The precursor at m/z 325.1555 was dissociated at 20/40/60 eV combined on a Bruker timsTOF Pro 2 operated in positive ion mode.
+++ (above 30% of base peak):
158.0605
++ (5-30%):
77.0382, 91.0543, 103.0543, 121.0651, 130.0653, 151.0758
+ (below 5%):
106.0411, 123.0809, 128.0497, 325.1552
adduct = [M+H]+
formula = C19H20N2O3
smiles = COc1ccc(OC)c(CNC(=O)c2cn(C)c3ccccc23)c1
